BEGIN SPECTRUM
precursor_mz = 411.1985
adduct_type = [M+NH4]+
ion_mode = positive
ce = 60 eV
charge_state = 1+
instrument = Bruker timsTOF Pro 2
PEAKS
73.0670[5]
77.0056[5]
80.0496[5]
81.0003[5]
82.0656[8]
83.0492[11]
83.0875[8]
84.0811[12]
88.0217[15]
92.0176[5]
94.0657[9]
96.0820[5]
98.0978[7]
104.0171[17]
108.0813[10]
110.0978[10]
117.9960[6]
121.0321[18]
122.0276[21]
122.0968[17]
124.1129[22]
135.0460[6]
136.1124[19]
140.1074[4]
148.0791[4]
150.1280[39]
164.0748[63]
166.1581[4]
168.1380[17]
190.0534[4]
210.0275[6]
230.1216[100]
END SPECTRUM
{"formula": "C17H31NO5S2", "rdbe": "3", "groups": "amide; sulfone", "smiles": "C(=O)(C(C(C)C)S(=O)(=O)C1CCCCC1)N1CCC(C)S(=O)(=O)CC1", "name": "4-[2-(cyclohexanesulfonyl)-3-methylbutanoyl]-7-methyl-1lambda6,4-thiazepane-1,1-dione"}
